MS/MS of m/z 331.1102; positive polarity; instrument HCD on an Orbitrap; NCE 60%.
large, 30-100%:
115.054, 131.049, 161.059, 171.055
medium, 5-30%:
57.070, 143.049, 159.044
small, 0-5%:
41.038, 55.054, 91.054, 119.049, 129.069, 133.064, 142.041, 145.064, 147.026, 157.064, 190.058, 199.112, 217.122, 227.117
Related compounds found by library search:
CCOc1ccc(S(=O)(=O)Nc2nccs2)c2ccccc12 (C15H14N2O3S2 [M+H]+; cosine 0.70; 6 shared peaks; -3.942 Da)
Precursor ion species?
[M+H]+
Which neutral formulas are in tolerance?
C12H18F4N2O2S (+1.2 ppm), C17H18N2O3S (-2.7 ppm), C17H15F5O (-4.2 ppm); 39 CHNOPSFCl formulas within 5 ppm
What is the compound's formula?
C17H18N2O3S
Q: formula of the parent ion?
C17H19N2O3S+
Diagnostic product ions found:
57.070 = butyl cation
Putative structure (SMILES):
C(CCC)Oc1ccc2cc(S(=O)(=O)n3cccn3)ccc2c1
